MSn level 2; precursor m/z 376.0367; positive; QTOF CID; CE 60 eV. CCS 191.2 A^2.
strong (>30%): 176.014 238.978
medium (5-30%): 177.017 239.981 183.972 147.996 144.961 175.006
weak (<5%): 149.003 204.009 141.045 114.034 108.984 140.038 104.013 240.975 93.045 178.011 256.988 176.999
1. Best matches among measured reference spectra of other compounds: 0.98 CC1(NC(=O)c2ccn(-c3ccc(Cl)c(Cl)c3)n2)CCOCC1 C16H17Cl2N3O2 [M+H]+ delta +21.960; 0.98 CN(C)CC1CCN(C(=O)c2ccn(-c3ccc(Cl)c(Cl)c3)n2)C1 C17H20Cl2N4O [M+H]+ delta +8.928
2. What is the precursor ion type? [M+H]+
3. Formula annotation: C16H11Cl2N5O2
4. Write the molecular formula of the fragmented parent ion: C16H12Cl2N5O2+
5. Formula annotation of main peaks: 238.978 C10H5Cl2N2O+, 175.006 C9H4ClN2+, 144.961 C6H3Cl2+, 141.045 C9H5N2+
6. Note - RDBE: 13
7. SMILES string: NC(=O)c1cccc(NC(=O)c2ccn(-c3ccc(Cl)c(Cl)c3)n2)n1
